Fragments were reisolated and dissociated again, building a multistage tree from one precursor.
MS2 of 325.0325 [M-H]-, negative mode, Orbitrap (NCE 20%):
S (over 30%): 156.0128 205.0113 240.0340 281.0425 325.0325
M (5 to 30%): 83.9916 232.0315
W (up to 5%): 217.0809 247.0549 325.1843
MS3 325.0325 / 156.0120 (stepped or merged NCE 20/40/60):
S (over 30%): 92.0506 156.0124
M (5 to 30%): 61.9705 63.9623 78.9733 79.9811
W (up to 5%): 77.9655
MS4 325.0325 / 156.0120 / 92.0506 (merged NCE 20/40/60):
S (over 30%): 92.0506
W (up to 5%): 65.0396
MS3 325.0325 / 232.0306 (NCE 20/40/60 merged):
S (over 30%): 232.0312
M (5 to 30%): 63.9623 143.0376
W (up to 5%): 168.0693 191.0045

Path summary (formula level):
C13H13N2O4S2-, minus C7H7NO2S gives C6H6NO2S-
Question: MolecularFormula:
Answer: C13H14N2O4S2
Question: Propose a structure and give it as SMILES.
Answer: CC(C)(NS(=O)(=O)c1cccc(C(=O)O)c1)c1nccs1
